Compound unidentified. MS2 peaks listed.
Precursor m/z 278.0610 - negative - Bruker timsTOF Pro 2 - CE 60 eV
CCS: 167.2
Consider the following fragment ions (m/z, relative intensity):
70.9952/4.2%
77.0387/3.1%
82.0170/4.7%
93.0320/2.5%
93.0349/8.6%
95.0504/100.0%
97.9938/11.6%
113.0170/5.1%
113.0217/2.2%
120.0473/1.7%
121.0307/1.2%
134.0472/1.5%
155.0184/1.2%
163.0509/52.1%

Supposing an [M-H]- ion, M works out to 278.0610 + 1.0073 = 279.0683 Da.
formula_candidates=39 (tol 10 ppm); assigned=C12H13N3O3S; error=+1.8 ppm; rdbe=8
Identify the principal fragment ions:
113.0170 C4H5N2S-, loss of C8H7NO3
95.0504 C6H7O-, loss of C6H5N3O2S
93.0349 C6H5O-, loss of C6H7N3O2S
77.0387 C6H5-, loss of C6H7N3O3S
Spectrum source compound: NC(=O)Cc1csc(NC(=O)CCc2ccco2)n1, C12H13N3O3S.
